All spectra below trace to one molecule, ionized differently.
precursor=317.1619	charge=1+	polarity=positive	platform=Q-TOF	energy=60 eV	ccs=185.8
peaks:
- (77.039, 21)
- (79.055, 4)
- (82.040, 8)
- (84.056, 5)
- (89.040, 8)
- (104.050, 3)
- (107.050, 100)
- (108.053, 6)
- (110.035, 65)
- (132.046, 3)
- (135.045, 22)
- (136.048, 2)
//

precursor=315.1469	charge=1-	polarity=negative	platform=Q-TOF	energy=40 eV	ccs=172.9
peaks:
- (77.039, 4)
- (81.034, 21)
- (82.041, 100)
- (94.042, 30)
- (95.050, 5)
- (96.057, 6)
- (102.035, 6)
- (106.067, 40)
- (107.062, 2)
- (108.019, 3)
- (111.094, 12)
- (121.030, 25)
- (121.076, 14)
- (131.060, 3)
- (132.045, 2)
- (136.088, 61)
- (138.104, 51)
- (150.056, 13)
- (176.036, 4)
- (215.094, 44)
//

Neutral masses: 316.1546 from 317.1619 as [M+H]+, 316.1542 from 315.1469 as [M-H]-.
Determine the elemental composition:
C16H20N4O3
Peak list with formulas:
from the [M+H]+ precursor, 135.045 C8H7O2+, 110.035 C4H4N3O+, 107.050 C7H7O+, 89.040 C7H5+, 77.039 C6H5+
SMILES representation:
CC(C)Cn1cc(NC(=O)NCc2ccc(C(=O)O)cc2)cn1
What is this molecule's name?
4-[({[1-(2-methylpropyl)-1H-pyrazol-4-yl]carbamoyl}amino)methyl]benzoic acid
